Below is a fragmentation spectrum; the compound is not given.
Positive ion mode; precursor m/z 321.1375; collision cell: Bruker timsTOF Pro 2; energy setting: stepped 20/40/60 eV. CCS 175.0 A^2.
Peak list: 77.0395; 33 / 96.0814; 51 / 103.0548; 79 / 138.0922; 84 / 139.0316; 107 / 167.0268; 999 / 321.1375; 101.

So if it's [M+H]+, the molecule itself is 321.1375 - 1.0073 = 320.1302 Da.
Elemental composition C17H21ClN2O2 (+3.3 ppm, RDBE 8), picked from 49 formulas within 10 ppm.
Fragments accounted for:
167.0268 C9H8ClO+, loss of C8H14N2O
139.0316 C8H8Cl+, loss of C9H14N2O2
138.0922 C8H12NO+, loss of C9H10ClNO
103.0548 C8H7+, loss of C9H15ClN2O2
96.0814 C6H10N+, loss of C11H12ClNO2
Each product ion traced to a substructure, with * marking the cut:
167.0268 *C(=O)c1cc(C)c(C)cc1Cl
139.0316 *c1cc(C)c(C)cc1Cl
138.0922 *C(C)Cc1c(C)noc1C
103.0548 *c1cc(C)c(C)cc1*
The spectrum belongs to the C17H21ClN2O2 compound Clc1cc(C)c(C)cc1C(=O)NC(C)Cc1c(C)noc1C.
A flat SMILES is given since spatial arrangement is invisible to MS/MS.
